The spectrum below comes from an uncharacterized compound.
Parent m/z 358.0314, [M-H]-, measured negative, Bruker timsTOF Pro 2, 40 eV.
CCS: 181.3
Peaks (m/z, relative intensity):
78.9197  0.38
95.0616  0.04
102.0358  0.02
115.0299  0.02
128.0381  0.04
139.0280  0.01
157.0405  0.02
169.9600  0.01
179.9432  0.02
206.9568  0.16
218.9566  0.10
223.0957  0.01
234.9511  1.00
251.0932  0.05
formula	C15H14BrN5O
smiles	Cc1cc(C(=O)Nc2cnn(-c3ccccc3Br)c2)n(C)n1
